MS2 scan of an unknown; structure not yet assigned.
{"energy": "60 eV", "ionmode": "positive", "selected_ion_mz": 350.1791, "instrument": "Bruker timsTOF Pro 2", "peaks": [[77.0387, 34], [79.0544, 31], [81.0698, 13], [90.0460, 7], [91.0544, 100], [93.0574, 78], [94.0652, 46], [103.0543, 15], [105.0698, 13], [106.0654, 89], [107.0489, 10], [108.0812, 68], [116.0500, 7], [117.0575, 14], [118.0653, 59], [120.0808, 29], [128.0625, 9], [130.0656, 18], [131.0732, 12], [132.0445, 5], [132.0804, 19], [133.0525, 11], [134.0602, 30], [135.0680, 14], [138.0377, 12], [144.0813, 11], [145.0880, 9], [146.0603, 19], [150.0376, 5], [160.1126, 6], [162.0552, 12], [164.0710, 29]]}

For [M+H]+ the neutral molecule weighs 350.1791 - 1.0073 = 349.1718.
Formula: C19H27NO3S, +1.9 ppm, RDBE 7 (one of 39 candidates at 10 ppm).
Fragment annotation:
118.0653 C8H8N+, loss of C11H20O3S
108.0812 C7H10N+, loss of C12H18O3S
106.0654 C7H8N+, loss of C12H20O3S
94.0652 C6H8N+, loss of C13H20O3S
93.0574 C6H7N+, loss of C13H21O3S
91.0544 C7H7+, loss of C12H21NO3S; benzyl/tropylium
77.0387 C6H5+, loss of C13H23NO3S; phenyl
Here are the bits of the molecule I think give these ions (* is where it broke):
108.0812 *Cc1cccc(N*)c1
106.0654 *Cc1cccc(N*)c1
94.0652 *Nc1cccc(*)c1
93.0574 *Nc1cccc(*)c1
The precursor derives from N-{3-[(cyclohexanesulfinyl)methyl]phenyl}-2-(cyclopropylmethoxy)acetamide (C19H27NO3S), SMILES O=C(COCC1CC1)Nc1cccc(CS(=O)C2CCCCC2)c1.
